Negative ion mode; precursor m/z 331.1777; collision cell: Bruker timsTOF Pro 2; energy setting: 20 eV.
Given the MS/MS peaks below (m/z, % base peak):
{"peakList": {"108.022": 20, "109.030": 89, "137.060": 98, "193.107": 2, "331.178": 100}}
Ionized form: [M-H]-
What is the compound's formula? C17H24N4O3
Ion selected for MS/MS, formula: C17H23N4O3-
Which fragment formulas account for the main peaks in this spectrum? 137.060 C8H9O2-, 109.030 C6H5O2-, 108.022 C4H2N3O-
Neutral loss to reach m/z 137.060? C9H14N4O
What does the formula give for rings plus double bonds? 8
Annotation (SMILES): CCOc1ccccc1OCCN1CC(OC)C(c2c[nH]nn2)C1
What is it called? 4-[(3S,4S)-1-[2-(2-ethoxyphenoxy)ethyl]-4-methoxypyrrolidin-3-yl]-1H-1,2,3-triazole
